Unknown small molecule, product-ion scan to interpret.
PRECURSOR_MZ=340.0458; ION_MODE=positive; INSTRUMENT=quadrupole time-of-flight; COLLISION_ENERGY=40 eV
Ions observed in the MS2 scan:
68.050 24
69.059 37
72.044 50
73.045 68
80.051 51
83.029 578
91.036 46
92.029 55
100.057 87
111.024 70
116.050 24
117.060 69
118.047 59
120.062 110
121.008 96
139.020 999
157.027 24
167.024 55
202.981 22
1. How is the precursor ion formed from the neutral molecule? [M+H]+
2. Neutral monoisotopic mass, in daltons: 339.0388
3. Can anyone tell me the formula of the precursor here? C12H13F3NO5S+
4. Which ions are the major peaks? 121.008 C7H2FO+; 120.062 C5H8F2N+; 111.024 C6H4FO+; 100.057 C5H7FN+; 83.029 C5H4F+
5. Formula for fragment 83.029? C5H4F+
6. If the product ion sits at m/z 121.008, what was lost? C5H11F2NO4S
7. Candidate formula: C12H12F3NO5S
8. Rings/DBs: 6
9. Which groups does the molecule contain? carboxylic acid; alcohol; sulfonamide; benzene ring; piperidine; aryl fluoride
10. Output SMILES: O=C(O)c1ccc(S(=O)(=O)N2CCC(O)C(F)(F)C2)cc1F
